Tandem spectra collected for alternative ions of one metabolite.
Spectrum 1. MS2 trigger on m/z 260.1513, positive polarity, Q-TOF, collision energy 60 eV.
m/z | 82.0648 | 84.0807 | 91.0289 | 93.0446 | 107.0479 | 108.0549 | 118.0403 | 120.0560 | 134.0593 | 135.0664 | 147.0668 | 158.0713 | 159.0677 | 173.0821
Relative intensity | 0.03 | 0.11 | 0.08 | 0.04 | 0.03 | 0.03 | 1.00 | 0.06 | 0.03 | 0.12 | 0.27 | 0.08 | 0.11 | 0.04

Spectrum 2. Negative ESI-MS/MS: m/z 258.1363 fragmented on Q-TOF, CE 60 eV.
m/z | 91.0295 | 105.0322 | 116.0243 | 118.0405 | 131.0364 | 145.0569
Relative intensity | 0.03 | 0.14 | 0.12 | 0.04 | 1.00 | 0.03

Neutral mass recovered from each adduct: 259.1440 from 260.1513 as [M+H]+; 259.1436 from 258.1363 as [M-H]-.
1. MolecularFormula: C13H17N5O
2. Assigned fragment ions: from the [M+H]+ precursor, 159.0677 C8H7N4+; 147.0668 C7H7N4+; 135.0664 C6H7N4+; 118.0403 C6H4N3+; 84.0807 C5H10N+
3. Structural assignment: CC(=O)N1CCC(CNc2ncnc3[nH]ccc23)C1
